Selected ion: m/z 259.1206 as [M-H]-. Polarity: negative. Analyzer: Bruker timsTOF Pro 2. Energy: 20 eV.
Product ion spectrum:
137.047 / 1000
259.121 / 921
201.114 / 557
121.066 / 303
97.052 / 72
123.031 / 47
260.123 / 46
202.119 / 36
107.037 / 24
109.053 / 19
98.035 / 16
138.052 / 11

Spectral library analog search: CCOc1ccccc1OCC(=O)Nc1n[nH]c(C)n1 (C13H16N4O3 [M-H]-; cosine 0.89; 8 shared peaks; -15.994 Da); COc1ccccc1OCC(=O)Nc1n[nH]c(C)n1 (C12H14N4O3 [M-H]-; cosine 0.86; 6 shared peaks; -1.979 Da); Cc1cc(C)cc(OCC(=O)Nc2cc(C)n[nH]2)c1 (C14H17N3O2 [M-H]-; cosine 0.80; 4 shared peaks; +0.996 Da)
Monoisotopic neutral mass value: 260.1273
Formulas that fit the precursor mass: C8H19F3N4S (-1.4 ppm), C13H16N4O2 (+2.1 ppm), C8H17ClN8 (+5.4 ppm); 11 CHNOPSFCl formulas within 10 ppm
Suggest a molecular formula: C13H16N4O2
Major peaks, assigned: 201.114 C11H13N4-, 137.047 C5H5N4O-, 123.031 C4H3N4O-, 121.066 C8H9O-, 97.052 C3H5N4-
To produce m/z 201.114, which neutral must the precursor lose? C2H2O2
Identify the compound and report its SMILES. C(Oc1ccc(CC)cc1)C(=O)Nc1n[nH]c(C)n1
